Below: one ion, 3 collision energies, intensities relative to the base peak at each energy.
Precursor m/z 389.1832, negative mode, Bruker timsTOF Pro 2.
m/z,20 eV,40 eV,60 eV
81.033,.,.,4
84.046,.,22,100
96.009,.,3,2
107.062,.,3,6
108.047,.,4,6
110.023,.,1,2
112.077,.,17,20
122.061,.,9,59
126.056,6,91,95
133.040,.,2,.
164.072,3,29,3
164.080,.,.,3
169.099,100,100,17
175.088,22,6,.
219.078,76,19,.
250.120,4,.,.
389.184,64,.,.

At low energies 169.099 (C8H13N2O2-) dominates the spectrum; 84.046 (C4H6NO-) does so at high energies.
adduct	[M-H]-
fragments	219.078 C11H11N2O3-, 175.088 C10H11N2O-, 169.099 C8H13N2O2-, 164.072 C9H10NO2-, 126.056 C6H8NO2-, 122.061 C7H8NO-, 112.077 C6H10NO-, 84.046 C4H6NO-
formula	C19H26N4O5
smiles	o1c(C2CC2)nc(C)c1C(=O)NCC1(O)CN(C(=O)C2CCC(=O)N(C)C2)C1
